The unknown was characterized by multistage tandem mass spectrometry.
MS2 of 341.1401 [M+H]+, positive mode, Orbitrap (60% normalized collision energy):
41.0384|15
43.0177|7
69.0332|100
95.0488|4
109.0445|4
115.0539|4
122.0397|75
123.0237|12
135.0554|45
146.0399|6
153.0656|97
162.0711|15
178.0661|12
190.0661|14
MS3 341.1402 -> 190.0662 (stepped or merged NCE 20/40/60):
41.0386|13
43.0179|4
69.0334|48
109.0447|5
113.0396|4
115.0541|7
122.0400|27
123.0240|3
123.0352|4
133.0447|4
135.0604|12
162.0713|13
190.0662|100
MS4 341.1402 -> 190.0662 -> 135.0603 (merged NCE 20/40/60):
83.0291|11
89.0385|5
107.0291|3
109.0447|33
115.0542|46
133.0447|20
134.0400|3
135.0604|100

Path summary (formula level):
C18H18FN4O2+ -(C7H9N3O)-> C11H9FNO+ -(C2HNO)-> C9H8F+
1. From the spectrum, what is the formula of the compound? C18H17FN4O2
2. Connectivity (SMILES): O=C(NCCc1coc(-c2ccc(F)cc2)n1)c1n[nH]c2c1CCC2
